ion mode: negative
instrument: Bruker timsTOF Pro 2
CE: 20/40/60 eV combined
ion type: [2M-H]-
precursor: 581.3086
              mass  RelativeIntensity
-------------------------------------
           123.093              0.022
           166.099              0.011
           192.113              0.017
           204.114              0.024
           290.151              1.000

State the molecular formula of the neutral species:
C15H21N3O3
Annotate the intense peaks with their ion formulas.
290.151 C15H20N3O3-
In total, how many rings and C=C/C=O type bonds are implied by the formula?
7
Translate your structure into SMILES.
Cc1nn(C(C)C)cc1C(=O)N1C2CCC1C(C(=O)O)C2
